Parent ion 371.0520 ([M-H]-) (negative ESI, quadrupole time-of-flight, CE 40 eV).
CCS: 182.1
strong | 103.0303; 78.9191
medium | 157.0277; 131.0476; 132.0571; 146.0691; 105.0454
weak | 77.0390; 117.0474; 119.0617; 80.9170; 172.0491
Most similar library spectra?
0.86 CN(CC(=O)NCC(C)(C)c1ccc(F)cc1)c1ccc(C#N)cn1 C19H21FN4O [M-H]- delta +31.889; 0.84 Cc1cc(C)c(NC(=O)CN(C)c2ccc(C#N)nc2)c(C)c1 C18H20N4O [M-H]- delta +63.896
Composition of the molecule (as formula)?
C17H17BrN4O
In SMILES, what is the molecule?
CC(NC(=O)CN(C)c1ccc(C#N)cn1)c1cccc(Br)c1
